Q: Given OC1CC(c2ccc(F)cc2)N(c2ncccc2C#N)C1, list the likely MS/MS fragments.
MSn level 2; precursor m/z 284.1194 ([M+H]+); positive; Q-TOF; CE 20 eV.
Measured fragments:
abundant: m/z 120.0561 [C6H6N3+], 162.0672 [C8H8N3O+], 266.1095 [C16H13FN3+], 284.1204 [C16H15FN3O+]
less abundant: m/z 147.0608 [C10H8F+], 157.0644, 188.0825 [C10H10N3O+]
low abundance: m/z 132.0566, 134.0717 [C7H8N3+], 170.0719, 239.0984 [C15H12FN2+], 249.0830 [C16H10FN2+]
CCS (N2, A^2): 163.4
